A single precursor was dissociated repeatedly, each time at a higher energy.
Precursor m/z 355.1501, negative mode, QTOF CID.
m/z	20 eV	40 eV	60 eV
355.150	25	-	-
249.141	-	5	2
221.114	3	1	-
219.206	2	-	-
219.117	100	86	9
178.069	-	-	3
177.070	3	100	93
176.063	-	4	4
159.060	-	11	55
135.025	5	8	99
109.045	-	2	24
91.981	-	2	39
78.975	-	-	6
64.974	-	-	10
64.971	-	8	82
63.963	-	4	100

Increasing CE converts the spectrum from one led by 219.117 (C9H19N2O2S-) to one led by 63.963 (O2S-).
Adduct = [M-H]-
Fragments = 219.117 C9H19N2O2S-, 177.070 C6H13N2O2S-, 159.060 C6H11N2OS-, 135.025 C8H4FO-, 109.045 C7H6F-, 91.981 CH2NO2S-, 64.971 HO2S-, 63.963 O2S-
Formula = C17H25FN2O3S
Smiles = CC(C)S(=O)(=O)NCC1CCCN(C(=O)Cc2cccc(F)c2)C1
